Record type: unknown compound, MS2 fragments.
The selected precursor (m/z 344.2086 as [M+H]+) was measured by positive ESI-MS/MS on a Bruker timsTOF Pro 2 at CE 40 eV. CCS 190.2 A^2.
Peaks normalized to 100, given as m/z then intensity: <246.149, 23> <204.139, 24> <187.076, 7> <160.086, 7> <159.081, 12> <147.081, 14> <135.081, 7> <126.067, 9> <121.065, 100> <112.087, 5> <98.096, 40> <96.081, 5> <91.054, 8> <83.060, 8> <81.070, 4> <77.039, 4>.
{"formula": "C18H25N5O2", "name": "2-(5-ethyl-1H-1,2,3,4-tetrazol-1-yl)-1-[2-(4-methoxyphenyl)azepan-1-yl]ethan-1-one", "smiles": "CCc1nnnn1CC(=O)N1CCCCCC1c1ccc(OC)cc1"}
